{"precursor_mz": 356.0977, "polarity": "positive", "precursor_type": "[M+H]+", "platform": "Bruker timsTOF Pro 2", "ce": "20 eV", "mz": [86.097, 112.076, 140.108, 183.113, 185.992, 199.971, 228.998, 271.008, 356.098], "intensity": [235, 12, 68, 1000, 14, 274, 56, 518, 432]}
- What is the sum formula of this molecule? C15H22BrN3O2
- Translate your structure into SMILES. CCn1cc(Br)cc1C(=O)NCCC(=O)N1CCCCC1
